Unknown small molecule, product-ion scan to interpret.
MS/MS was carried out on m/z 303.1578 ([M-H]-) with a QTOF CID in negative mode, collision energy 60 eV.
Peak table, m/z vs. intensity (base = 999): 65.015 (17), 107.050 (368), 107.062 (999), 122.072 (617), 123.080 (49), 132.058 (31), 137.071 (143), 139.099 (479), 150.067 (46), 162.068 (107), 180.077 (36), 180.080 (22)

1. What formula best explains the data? C14H20N6O2
2. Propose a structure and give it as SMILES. CCc1nc(C(C)NC(=O)c2c[nH]nc2C2CCOC2)n[nH]1
